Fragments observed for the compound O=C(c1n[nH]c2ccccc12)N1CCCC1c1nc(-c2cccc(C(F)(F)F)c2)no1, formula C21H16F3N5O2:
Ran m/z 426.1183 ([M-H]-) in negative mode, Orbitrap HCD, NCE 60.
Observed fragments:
high (above 30% of base peak)	117.0456, 212.0830
mid (5-30%)	41.9981, 142.0408, 184.0879
low (below 5%)	116.0265, 184.0516, 144.0327
